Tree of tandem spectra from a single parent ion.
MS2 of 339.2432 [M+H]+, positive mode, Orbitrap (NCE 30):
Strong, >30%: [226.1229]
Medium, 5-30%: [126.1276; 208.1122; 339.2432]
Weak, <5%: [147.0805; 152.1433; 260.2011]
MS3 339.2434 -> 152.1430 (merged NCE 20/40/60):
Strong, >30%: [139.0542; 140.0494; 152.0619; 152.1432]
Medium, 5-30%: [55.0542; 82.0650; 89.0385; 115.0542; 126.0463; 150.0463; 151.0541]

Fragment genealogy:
C22H31N2O+ -(C12H13NO)-> C10H18N+
{"formula": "C22H30N2O", "smiles": "CC1CCCC(C)N1CCCC(O)(c1ccccc1)c1ccccn1", "name": "Pirmenol"}
